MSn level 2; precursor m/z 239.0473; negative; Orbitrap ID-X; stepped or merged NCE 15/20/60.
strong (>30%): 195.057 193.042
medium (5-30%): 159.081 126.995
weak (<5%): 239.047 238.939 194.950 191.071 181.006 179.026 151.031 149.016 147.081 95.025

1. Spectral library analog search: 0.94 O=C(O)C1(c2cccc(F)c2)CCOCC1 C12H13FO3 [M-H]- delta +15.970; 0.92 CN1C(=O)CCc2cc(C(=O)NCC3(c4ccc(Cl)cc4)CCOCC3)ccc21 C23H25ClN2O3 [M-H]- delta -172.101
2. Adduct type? [M-H]-
3. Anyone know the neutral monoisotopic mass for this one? 240.0553
4. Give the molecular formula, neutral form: C12H13ClO3
5. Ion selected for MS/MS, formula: C12H12ClO3-
6. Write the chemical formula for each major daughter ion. 195.057 C11H12ClO-, 193.042 C11H10ClO-, 191.071 C11H11O3-, 179.026 C10H8ClO-, 159.081 C11H11O-
7. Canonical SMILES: O=C(O)C1(c2ccc(Cl)cc2)CCOCC1
